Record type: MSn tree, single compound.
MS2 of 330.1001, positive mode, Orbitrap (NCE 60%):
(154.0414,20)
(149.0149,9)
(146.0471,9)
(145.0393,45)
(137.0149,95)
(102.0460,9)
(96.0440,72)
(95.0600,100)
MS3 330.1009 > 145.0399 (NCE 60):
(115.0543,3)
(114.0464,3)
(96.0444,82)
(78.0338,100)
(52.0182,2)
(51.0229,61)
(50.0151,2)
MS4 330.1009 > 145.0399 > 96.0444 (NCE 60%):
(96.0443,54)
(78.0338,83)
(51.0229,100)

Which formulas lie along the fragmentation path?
C17H17ClN3O2+ -(C9H12ClNO)-> C8H5N2O+
Adduct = [M+H]+
Formula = C17H16ClN3O2
Name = 2-{[2-(2-chlorophenyl)-2-methoxyethyl]amino}-4H-pyrido[1,2-a]pyrimidin-4-one
Smiles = COC(CNc1cc(=O)n2ccccc2n1)c1ccccc1Cl
